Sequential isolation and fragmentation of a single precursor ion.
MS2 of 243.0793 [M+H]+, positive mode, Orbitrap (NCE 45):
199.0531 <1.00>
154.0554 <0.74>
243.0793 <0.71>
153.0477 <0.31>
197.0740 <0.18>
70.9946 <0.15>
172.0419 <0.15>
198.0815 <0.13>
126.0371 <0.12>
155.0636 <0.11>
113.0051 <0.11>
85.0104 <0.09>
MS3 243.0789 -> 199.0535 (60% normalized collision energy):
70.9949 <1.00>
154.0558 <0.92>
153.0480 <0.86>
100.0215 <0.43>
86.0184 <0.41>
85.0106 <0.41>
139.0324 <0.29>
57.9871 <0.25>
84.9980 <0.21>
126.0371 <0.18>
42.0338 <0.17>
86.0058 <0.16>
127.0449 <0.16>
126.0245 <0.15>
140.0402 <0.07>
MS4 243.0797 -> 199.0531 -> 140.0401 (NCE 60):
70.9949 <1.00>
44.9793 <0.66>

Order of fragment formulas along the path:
C10H15N2O3S+ -(C2H4O)-> C8H11N2O2S+ -(C2H3O2)-> C6H8N2S+
1. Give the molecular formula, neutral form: C10H14N2O3S
2. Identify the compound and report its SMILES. Cc1nc(N2CCOCC2)sc1CC(=O)O
